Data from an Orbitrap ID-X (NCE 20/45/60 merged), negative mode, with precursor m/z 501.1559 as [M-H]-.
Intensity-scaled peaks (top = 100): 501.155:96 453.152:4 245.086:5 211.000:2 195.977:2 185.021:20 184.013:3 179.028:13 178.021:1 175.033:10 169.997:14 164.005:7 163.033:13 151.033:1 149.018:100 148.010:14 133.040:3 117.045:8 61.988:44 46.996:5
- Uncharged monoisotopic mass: 502.1643
- The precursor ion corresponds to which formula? C23H29N6OS3-
- Interpreted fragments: 185.021 C7H9N2S2-, 149.018 C7H5N2S-, 148.010 C7H4N2S-
- Deduce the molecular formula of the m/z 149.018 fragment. C7H5N2S-
- Which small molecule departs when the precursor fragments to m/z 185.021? C16H20N4OS
- Candidate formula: C23H30N6OS3
- RDB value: 12
- What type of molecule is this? Amino acids, peptides, and analogues
- Detected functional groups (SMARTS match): amide; tertiary amine; thioether; benzene ring; pyridine; piperazine; imidazole
- Can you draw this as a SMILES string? CSc1cc(C)nc(SC)c1NC(=O)CN1CCN(CCSc2nc3ccccc3[nH]2)CC1
